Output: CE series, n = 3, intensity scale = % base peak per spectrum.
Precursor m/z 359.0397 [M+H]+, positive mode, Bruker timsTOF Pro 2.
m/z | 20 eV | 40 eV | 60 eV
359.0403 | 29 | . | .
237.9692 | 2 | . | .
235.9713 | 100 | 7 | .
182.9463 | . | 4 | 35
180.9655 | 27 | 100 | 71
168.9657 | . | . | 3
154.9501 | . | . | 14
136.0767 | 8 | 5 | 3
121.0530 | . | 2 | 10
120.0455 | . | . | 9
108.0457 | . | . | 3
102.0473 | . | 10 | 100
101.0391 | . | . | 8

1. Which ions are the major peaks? 235.9713 C10H7BrNO+; 154.9501 C6H4Br+
2. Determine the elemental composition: C17H15BrN2O2
3. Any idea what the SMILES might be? COc1ccccc1NCc1ncc(-c2ccccc2Br)o1
4. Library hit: N-{[5-(2-bromophenyl)-1,3-oxazol-2-yl]methyl}-2-methoxyaniline
